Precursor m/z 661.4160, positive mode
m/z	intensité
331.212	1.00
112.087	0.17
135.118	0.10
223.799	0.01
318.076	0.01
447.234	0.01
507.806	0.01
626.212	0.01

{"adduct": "[2M+H]+", "formula": "C18H26N4O2", "fragments": "331.212 C18H27N4O2+; 135.118 C10H15+; 112.087 C5H10N3+", "smiles": "Cc1n[nH]c(C)c1NC(=O)CNC(=O)C12CC3CC(CC(C3)C1)C2", "instrument": "Bruker timsTOF Pro 2", "collision_energy": "40 eV", "ccs": "268.2"}
